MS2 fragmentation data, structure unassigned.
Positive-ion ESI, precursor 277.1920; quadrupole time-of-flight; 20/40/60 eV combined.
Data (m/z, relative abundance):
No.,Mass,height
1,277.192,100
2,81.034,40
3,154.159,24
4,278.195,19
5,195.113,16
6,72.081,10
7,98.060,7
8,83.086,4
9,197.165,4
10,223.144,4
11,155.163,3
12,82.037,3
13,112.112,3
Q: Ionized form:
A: [M+H]+
Q: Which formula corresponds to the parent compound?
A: C16H24N2O2
Q: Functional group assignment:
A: urea; furan
Q: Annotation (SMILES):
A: O=C(NCc1ccoc1)N(CC1CC1)C1CCCCC1
